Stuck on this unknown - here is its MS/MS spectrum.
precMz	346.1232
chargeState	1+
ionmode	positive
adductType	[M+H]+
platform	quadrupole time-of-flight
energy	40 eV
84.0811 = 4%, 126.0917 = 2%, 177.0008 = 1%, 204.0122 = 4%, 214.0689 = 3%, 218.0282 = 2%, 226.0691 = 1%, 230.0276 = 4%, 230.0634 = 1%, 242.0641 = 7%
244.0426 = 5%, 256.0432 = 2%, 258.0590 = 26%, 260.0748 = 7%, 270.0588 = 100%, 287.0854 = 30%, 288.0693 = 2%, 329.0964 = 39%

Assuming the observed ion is [M+H]+, M is 346.1232 - 1.0073 = 345.1159 Da.
Formula: C17H19N3O3S, +3.5 ppm, RDBE 10 (one of 70 candidates at 10 ppm).
The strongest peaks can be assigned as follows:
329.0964 C17H17N2O3S+, loss of ammonia (H3N)
287.0854 C15H15N2O2S+, loss of C2H5NO
270.0588 C15H12NO2S+, loss of C2H8N2O
260.0748 C14H14NO2S+, loss of C3H6N2O
258.0590 C14H12NO2S+, loss of C3H8N2O
244.0426 C13H10NO2S+, loss of C4H10N2O
242.0641 C14H12NOS+, loss of C3H8N2O2
Putative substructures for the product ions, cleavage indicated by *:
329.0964 *C(=O)c1cc(-c2csc(C3CCCN(C(C)=O)C3)n2)ccc1O
We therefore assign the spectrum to CC(=O)N1CCCC(c2nc(-c3ccc(O)c(C(N)=O)c3)cs2)C1, a compound of formula C17H19N3O3S.
